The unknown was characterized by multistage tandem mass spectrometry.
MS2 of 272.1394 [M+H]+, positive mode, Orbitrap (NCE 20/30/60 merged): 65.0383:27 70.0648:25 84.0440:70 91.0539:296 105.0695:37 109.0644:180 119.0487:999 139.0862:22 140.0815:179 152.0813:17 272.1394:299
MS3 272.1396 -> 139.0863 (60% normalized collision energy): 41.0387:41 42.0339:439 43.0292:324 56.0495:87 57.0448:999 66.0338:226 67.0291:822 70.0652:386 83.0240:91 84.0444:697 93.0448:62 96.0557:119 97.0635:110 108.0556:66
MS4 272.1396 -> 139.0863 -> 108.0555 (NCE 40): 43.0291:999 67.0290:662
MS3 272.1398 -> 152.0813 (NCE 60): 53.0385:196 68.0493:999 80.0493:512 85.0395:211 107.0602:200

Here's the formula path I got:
C15H18N3O2+ -(C8H7NO)-> C7H11N2O+
C15H18N3O2+ -(C8H8O)-> C7H10N3O+
{"formula": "C15H17N3O2", "name": "3-[1-(4-methylbenzoyl)pyrrolidin-3-yl]-1H-pyrazol-5-ol", "smiles": "Cc1ccc(C(=O)N2CCC(c3cc(O)[nH]n3)C2)cc1"}
